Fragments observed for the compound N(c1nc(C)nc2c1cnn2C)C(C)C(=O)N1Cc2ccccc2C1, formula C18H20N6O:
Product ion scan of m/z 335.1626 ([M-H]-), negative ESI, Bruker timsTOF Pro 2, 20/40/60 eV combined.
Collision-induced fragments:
dominant, 30-100% | 162.0786 [C7H8N5-] 335.1634 [C18H19N6O-]
intermediate, 5-30% | 116.0500 [C8H6N-] 121.0520 147.0673 [C7H7N4-] 188.0934 [C9H10N5-] 216.0892 [C10H10N5O-]
minor, 0-5% | 161.0823 [C8H9N4-] 172.0768 [C11H10NO-]
